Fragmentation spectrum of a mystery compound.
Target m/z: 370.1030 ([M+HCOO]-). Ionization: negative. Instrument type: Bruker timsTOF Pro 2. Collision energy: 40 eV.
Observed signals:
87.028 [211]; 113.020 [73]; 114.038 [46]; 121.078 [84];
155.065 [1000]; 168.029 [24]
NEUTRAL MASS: 325.1060
PRECURSOR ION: C16H18F2N3O3S-
FORMULA: C15H17F2N3OS
GROUPS: urea; benzene ring; thiazole; aryl fluoride
SMILES: CCc1nc(C(C)NC(=O)NCc2cc(F)cc(F)c2)cs1
